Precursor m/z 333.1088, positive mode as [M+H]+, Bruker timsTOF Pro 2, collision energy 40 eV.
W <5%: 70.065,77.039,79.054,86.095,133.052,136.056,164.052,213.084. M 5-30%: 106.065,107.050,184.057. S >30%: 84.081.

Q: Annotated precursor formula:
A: C14H19F2N2O3S+
Q: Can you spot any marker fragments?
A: 84.081 = tetrahydropyridinium (piperidine type); 77.039 = phenyl
Q: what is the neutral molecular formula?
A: C14H18F2N2O3S
Q: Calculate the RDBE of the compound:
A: 6
Q: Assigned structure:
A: Cc1ccc(NC(=O)C(F)F)cc1S(=O)(=O)N1CCCCC1
